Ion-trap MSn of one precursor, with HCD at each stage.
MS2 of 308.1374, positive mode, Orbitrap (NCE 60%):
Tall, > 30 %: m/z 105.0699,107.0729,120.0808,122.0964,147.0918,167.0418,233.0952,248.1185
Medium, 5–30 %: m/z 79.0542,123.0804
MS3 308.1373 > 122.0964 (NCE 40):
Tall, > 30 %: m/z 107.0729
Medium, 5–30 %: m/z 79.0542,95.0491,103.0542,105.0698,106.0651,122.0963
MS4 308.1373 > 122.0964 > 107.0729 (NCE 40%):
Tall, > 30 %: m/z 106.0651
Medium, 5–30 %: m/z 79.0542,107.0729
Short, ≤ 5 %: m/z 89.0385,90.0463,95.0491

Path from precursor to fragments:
C16H17F3N3+ -(C8H5F3N2)-> C8H12N+ -(CH3)-> C7H9N+
The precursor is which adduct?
[M+H]+
Which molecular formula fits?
C16H16F3N3
Molecular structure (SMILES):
Cc1cc(C)cc(NC(N)=Nc2ccccc2C(F)(F)F)c1
What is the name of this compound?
1A-116
